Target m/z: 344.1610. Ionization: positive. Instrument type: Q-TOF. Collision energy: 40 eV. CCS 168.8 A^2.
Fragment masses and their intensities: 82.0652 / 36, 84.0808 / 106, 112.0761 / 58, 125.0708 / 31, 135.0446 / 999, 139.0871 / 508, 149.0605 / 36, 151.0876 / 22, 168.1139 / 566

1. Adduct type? [M+H]+
2. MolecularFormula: C18H21N3O4
3. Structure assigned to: 3-(1,3-dioxaindan-5-yl)-1-[3-(3-methyl-1,2,4-oxadiazol-5-yl)piperidin-1-yl]propan-1-one
4. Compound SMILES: c12cc(CCC(=O)N3CCCC(c4nc(C)no4)C3)ccc1OCO2
